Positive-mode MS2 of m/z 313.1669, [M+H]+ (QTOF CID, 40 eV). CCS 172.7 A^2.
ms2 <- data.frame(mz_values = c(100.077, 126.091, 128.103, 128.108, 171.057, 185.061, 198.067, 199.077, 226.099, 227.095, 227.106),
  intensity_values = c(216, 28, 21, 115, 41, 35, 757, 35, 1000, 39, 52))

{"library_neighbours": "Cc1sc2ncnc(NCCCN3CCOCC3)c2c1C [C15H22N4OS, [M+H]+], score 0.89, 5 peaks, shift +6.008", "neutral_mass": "312.1586", "formula": "C17H20N4O2", "fragments": "226.099 C13H12N3O+, 198.067 C11H8N3O+, 171.057 C10H7N2O+, 128.108 C7H14NO+, 100.077 C5H10NO+", "rdbe": "10", "groups": "tertiary amine, benzene ring, morpholine, furan, pyrimidine", "smiles": "c1ccc2c(c1)oc1c(NCCCN3CCOCC3)ncnc12"}
